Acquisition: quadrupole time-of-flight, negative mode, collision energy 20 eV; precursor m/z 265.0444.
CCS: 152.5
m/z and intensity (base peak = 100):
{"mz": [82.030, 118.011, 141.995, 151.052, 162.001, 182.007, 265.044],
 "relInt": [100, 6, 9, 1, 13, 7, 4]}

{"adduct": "[M-H]-", "formula": "C9H9F3N2O4", "smiles": "Cc1cc(C(=O)NC(CC(=O)O)C(F)(F)F)no1"}
